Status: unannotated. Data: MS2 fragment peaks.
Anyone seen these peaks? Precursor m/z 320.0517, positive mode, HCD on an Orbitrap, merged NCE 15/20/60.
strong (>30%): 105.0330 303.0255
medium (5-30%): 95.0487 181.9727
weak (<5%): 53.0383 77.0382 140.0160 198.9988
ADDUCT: [M+H]+
FORMULA: C14H13N3O2S2
SMILES: s1c(C)cc(C(N)=O)c1NC(=S)NC(=O)c1ccccc1
